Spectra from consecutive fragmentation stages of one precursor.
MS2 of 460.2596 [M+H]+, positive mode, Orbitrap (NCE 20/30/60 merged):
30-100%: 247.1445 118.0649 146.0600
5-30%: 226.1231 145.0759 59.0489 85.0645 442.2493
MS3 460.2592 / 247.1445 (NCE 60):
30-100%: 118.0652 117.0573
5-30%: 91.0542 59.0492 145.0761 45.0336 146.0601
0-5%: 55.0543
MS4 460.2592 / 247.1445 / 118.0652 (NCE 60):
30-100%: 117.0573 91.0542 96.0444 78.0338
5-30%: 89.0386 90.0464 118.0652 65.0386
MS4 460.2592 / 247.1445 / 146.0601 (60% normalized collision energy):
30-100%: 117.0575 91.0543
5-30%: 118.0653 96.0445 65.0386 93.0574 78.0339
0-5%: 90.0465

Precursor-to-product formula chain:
C28H34N3O3+, minus C14H15NO gives C14H19N2O2+, minus C6H11NO2 gives C8H8N+
C28H34N3O3+, minus C14H15NO gives C14H19N2O2+, minus C5H11NO gives C9H8NO+
formula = C28H33N3O3
smiles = COCc1ccc(-c2ccc(N(CC(N)C(C)OC)C(=O)C3CC3c3ccccn3)cc2)cc1
